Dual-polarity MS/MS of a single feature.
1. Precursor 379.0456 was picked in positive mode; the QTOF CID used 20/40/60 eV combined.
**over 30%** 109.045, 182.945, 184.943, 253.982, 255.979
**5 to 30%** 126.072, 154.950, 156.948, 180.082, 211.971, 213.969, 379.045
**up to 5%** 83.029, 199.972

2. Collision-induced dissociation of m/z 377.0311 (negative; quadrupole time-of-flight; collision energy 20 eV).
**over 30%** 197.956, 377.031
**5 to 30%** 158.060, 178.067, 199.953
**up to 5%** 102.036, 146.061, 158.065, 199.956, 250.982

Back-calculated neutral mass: 378.0383 from 379.0456 as [M+H]+, 378.0384 from 377.0311 as [M-H]-.
So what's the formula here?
C17H16BrFN2O2
Assign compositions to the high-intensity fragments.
from the [M+H]+ precursor, 253.982 C10H9BrNO2+, 182.945 C7H4BrO+, 154.950 C6H4Br+, 126.072 C7H9FN+, 109.045 C7H6F+
Identify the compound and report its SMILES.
O=C(CCNC(=O)c1ccc(Br)cc1)NCc1ccccc1F
